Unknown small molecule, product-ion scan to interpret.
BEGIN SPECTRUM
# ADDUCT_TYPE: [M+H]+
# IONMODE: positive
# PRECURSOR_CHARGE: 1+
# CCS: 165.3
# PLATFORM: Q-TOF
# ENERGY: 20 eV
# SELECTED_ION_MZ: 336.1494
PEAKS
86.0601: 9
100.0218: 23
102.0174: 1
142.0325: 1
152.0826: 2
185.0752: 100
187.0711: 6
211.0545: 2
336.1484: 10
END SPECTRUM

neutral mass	335.1416
formula	C15H21N5O2S
groups	urea, morpholine, pyrazole, thiazole
smiles	Cc1csc(C2COCCN2C(=O)NCCc2ccnn2C)n1
